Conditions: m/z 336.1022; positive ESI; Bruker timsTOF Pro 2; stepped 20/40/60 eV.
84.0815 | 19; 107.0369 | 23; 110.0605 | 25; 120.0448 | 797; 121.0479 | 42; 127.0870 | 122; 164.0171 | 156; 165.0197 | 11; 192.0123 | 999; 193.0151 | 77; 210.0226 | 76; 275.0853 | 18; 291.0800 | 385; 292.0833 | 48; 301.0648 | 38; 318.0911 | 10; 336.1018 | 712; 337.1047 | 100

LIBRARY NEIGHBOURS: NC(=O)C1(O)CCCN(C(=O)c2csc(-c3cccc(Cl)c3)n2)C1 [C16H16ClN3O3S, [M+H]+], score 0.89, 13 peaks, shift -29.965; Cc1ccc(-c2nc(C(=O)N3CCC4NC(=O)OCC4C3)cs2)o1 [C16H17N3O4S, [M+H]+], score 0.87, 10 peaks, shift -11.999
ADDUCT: [M+H]+
FORMULA: C15H17N3O4S
NAME: 3-hydroxy-1-[2-(5-methylfuran-2-yl)-1,3-thiazole-4-carbonyl]piperidine-3-carboxamide
SMILES: Cc1ccc(-c2nc(C(=O)N3CCCC(O)(C(N)=O)C3)cs2)o1
